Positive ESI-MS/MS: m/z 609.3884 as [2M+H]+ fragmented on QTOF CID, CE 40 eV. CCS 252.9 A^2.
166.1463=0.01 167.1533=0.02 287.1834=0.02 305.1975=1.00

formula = C16H24N4O2
groups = amide; methoxy; tertiary amine; piperidine; piperazine; pyrimidine
smiles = COc1cnc(C(=O)N2CC3CCCCN3CC2CC)nc1
